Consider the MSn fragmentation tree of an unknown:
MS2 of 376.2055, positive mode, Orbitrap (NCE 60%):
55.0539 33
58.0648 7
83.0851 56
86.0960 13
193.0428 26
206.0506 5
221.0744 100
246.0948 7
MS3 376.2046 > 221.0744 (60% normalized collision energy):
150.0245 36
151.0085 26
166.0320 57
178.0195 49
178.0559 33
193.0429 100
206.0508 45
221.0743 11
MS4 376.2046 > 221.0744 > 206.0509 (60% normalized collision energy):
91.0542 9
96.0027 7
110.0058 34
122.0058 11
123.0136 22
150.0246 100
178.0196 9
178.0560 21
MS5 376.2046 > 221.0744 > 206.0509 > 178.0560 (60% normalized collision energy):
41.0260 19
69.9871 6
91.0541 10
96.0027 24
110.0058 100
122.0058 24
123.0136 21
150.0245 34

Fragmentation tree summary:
C20H30N3O2S+ -(C9H17NO)-> C11H13N2OS+ -(CH3)-> C10H10N2OS+ -(CO)-> C9H10N2S+
Question: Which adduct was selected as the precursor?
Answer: [M+H]+
Question: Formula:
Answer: C20H29N3O2S
Question: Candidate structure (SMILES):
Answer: COc1ccc2sc(N(CCCN(C)C)C(=O)C3CCCCC3)nc2c1
